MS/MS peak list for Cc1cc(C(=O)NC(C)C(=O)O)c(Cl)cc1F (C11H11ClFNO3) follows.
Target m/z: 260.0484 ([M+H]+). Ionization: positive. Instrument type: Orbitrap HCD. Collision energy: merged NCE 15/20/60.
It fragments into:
large, over 30%: m/z 143.0055 171.0007 182.0811
medium, 5 to 30%: m/z 91.0538 93.0695 107.0288 118.0648 166.0496 167.0574 214.0431
small, up to 5%: m/z 95.0488 108.0366 116.9899 119.0488 260.0483
